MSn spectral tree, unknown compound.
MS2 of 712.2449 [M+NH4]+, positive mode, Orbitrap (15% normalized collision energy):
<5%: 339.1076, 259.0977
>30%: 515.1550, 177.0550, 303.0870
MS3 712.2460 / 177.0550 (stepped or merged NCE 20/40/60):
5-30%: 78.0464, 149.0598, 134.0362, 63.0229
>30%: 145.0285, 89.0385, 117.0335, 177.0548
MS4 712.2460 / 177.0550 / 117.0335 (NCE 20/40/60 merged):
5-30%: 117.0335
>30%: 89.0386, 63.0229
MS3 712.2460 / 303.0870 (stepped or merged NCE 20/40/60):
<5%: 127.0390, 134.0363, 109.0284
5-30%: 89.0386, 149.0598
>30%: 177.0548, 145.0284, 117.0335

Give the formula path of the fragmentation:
C32H42NO17+, minus C22H33NO14 gives C10H9O3+, minus C2H4O2 gives C8H5O+
C32H42NO17+, minus C16H27NO11 gives C16H15O6+
formula: C32H38O17
class: Phenylpropanoids and polyketides > Cinnamic acids and derivatives > Hydroxycinnamic acids and derivatives
np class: Shikimates and Phenylpropanoids; Phenylpropanoids (C6-C3); Cinnamic acids and derivatives
name: helonioside A
smiles: COc1cc(C=CC(=O)OCC2OC(CO)(OC3OC(CO)C(O)C(O)C3O)C(OC(=O)C=Cc3ccc(O)c(OC)c3)C2O)ccc1O
reported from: Smilax china, Smilax bracteata, Smilax glabra
